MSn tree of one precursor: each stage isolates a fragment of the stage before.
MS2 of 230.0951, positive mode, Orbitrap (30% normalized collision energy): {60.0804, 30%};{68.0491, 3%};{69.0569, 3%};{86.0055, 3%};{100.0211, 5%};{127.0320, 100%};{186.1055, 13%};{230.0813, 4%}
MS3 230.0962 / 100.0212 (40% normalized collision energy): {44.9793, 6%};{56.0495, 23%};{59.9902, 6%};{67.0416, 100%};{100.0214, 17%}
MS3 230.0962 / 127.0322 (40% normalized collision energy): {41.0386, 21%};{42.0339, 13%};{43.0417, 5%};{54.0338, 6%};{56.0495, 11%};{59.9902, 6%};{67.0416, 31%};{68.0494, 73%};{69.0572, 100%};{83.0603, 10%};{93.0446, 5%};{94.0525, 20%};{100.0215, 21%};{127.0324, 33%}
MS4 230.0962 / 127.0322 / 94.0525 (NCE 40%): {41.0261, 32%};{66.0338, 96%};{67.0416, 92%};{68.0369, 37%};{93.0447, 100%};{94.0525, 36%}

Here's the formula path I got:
C9H16N3O2S+, minus C4H9NO2 gives C5H7N2S+, minus HS gives C5H6N2+
{"adduct": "[M]+", "formula": "C9H16N3O2S+", "np_class": "Alkaloids > Histidine alkaloids", "smiles": "C[N+](C)(C)C(Cc1c[nH]c(=S)[nH]1)C(=O)O", "name": "trimethyl-[(2S)-1-oxidanyl-1-oxidanylidene-3-(2-sulfanylidene-1,3-dihydroimidazol-4-yl)propan-2-yl]azanium", "reported_from": "Caenorhabditis elegans"}
